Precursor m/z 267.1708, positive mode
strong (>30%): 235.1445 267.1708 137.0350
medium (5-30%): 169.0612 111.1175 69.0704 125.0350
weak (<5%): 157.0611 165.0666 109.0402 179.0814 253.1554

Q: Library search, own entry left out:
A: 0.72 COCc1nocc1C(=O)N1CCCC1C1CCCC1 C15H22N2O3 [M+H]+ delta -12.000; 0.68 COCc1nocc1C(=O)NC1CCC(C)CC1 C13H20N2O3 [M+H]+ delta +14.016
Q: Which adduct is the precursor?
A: [M+H]+
Q: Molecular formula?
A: C14H22N2O3
Q: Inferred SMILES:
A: COC(=O)c1cnoc1CN1CCCC1C(C)(C)C
Q: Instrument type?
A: Bruker timsTOF Pro 2
Q: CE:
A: 20 eV
Q: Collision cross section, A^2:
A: 162.9
